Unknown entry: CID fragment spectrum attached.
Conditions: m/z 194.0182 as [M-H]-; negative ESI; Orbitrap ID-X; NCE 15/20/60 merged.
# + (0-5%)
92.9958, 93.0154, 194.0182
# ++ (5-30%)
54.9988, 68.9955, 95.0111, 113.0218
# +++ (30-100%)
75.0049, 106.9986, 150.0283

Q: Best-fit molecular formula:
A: C5H4F3N3O2
Q: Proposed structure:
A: Cn1nnc(C(=O)O)c1C(F)(F)F
